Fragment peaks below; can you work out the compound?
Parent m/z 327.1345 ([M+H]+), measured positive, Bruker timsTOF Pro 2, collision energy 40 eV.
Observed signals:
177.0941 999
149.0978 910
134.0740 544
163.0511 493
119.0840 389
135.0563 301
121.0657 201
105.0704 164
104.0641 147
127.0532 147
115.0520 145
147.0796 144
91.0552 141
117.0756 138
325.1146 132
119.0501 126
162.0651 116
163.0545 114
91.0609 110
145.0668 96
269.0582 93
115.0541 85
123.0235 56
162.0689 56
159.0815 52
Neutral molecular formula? C18H18N2O4
Can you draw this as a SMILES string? COc1cc(CNc2ccc3oc(=O)[nH]c3c2)c2c(c1)CC(C)O2
